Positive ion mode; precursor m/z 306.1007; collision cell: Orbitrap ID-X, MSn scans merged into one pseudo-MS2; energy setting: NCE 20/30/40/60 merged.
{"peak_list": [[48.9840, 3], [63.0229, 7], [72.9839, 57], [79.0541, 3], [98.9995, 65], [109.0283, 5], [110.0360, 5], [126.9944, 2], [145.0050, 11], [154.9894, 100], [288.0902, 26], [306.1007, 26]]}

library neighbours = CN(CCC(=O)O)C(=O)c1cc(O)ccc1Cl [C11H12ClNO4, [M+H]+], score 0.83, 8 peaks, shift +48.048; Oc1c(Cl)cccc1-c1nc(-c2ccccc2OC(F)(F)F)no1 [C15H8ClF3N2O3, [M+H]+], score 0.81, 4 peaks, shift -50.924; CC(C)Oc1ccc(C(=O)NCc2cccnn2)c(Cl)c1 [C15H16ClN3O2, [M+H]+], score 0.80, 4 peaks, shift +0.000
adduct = [M+H]+
candidate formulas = C7H18Cl2FN7O (+0.1 ppm), C15H16ClN3O2 (+1.0 ppm), C10H19ClF3N3S (-2.0 ppm), C11H17FN3O4P (-2.1 ppm), C12H20Cl2F3N (+3.1 ppm); 24 CHNOPSFCl formulas within 5 ppm
formula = C15H16ClN3O2
fragments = 288.0902 C15H15ClN3O+; 154.9894 C7H4ClO2+; 98.9995 C5H4Cl+; 63.0229 C5H3+
rdbe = 9
smiles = O=C(Nc1cc(C2CCCC2)[nH]n1)c1cc(O)ccc1Cl
